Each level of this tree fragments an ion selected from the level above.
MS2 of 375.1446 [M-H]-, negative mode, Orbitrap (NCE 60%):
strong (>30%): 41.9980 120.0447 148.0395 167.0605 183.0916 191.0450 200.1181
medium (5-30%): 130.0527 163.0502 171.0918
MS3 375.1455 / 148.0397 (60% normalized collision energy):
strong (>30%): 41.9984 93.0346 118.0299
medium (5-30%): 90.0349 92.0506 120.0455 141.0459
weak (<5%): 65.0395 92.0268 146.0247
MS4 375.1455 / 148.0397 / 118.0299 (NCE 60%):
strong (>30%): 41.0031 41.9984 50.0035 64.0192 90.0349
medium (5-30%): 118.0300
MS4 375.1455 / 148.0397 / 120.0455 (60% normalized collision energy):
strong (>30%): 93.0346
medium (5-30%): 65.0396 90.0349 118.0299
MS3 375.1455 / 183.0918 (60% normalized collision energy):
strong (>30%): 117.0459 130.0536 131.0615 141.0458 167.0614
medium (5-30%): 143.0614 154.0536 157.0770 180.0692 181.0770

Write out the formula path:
C21H19N4O3-, minus C13H13N3O gives C8H6NO2-, minus CH2O gives C7H4NO-
C21H19N4O3-, minus C13H13N3O gives C8H6NO2-, minus CO gives C7H6NO-
C21H19N4O3-, minus C9H8N2O3 gives C12H11N2-
Question: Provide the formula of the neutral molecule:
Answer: C21H20N4O3
Question: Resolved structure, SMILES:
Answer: O=C1COc2ccc(C(=O)N3CCCCC3c3nc4ccccc4[nH]3)cc2N1
